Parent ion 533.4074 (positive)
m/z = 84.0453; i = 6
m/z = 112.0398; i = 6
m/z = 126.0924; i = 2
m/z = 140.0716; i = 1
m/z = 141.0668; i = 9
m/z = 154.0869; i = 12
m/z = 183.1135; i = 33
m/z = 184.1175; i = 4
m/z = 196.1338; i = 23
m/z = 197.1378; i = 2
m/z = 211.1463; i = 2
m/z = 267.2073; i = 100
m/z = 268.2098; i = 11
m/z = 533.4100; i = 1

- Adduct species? [2M+H]+
- Mass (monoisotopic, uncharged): 266.1994
- Neutral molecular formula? C15H26N2O2
- Identify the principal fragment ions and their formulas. 267.2073 C15H27N2O2+, 196.1338 C11H18NO2+, 183.1135 C9H15N2O2+, 154.0869 C8H12NO2+, 141.0668 C6H9N2O2+, 112.0398 C5H6NO2+, 84.0453 C4H6NO+
- DBE: 4
- Elucidated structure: C1(C)(C)CN(C(=O)C2CC(=O)N(C(C)C)C2)C1(C)C
- MS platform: Bruker timsTOF Pro 2
- Energy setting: 20/40/60 eV combined
- CCS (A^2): 237.2
